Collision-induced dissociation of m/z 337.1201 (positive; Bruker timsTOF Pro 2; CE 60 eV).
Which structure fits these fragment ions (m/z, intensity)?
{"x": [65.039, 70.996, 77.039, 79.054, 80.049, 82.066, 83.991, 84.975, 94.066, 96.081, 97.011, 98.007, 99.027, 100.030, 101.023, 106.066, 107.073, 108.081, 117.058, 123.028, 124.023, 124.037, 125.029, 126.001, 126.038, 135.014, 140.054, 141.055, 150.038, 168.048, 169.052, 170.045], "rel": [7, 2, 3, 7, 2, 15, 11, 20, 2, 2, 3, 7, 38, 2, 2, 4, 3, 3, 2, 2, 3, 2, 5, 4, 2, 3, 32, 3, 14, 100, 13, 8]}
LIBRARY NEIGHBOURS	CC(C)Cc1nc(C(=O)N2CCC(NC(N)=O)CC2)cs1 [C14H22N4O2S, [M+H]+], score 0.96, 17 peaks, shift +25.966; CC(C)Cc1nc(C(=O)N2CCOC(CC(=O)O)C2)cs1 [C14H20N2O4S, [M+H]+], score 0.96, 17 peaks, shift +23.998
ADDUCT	[M+H]+
FORMULA	C14H19F3N2O2S
SMILES	CC(C)Cc1nc(C(=O)N2CCCC(O)(C(F)(F)F)C2)cs1
